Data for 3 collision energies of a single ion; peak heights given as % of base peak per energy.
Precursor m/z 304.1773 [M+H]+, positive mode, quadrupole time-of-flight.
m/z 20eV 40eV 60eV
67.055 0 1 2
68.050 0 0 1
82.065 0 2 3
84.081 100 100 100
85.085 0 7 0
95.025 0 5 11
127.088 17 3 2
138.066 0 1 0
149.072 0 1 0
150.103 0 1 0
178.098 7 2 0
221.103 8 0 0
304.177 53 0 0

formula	C15H21N5O2
smiles	Cc1cc(CN(C)C(=O)c2ccn(C3CCCNC3)n2)no1
